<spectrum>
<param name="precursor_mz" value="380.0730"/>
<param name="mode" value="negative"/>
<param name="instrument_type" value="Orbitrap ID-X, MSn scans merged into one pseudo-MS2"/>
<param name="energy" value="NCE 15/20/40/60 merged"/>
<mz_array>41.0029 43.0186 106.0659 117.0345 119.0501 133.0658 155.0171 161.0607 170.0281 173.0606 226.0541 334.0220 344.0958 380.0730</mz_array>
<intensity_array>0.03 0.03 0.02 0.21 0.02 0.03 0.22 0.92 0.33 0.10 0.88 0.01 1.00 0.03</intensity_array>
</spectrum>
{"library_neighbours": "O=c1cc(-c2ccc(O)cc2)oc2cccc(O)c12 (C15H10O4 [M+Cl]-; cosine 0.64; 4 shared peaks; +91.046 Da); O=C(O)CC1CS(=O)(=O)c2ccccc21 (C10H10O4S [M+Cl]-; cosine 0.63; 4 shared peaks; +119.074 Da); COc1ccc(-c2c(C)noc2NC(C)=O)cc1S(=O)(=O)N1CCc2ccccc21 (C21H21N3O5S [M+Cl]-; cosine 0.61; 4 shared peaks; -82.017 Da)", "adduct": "[M+Cl]-", "formula": "C18H19NO4S", "smiles": "Cc1cccc(S(=O)(=O)NCCC(O)c2cc3ccccc3o2)c1"}
